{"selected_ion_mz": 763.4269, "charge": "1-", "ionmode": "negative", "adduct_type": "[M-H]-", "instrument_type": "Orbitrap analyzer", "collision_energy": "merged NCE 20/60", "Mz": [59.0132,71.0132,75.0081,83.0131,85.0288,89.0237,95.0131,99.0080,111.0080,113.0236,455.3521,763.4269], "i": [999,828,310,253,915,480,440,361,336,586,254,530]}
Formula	C41H64O13
Smiles	C12(C(=O)O)CCC(C)(C)CC1C1=CCC3C4(C)CCC(OC5OC(C(=O)O)C(O)C(OC6OCC(O)C(O)C6O)C5O)C(C)(C)C4CCC3(C)C1(C)CC2
Name	Momordin Ic
Reported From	Momordica cochinchinensis, Anredera baselloides, Anredera cordifolia
